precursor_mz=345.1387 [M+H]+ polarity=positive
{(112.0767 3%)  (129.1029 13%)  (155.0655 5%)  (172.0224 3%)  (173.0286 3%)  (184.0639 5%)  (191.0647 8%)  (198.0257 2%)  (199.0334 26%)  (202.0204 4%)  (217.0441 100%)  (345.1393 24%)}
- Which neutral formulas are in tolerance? C11H19F3N4O5 (+1.9 ppm), C17H20N4O2S (+2.1 ppm), C16H24O6S (+6.0 ppm), C10H21FN4O8 (-8.5 ppm); 74 CHNOPSFCl formulas within 10 ppm
- Predicted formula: C17H20N4O2S
- Top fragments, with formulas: 217.0441 C11H9N2OS+; 199.0334 C11H7N2S+; 191.0647 C10H11N2S+; 184.0639 C11H8N2O+; 129.1029 C6H13N2O+
- Tentative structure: Cc1ccc(-c2ncccc2NC(=O)N2CCCC(C(N)=O)C2)s1
- Instrument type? Bruker timsTOF Pro 2
- Energy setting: stepped 20/40/60 eV
- CCS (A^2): 178.9
